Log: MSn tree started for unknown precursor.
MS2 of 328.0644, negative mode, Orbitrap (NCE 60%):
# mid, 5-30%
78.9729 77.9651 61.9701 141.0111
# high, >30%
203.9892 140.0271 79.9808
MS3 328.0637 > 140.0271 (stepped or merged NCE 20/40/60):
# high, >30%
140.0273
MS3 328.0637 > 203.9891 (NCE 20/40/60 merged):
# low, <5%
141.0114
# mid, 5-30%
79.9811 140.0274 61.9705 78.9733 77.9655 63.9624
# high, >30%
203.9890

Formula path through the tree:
C12H15ClN5O2S- -(C5H8N4)-> C7H7ClNO2S-
Q: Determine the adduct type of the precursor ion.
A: [M-H]-
Q: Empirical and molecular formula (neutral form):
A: C12H16ClN5O2S
Q: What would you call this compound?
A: 4-chloro-N-{[5-(dimethylamino)-4H-1,2,4-triazol-3-yl]methyl}-3-methylbenzene-1-sulfonamide
Q: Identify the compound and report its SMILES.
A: Cc1cc(S(=O)(=O)NCc2nc(N(C)C)n[nH]2)ccc1Cl
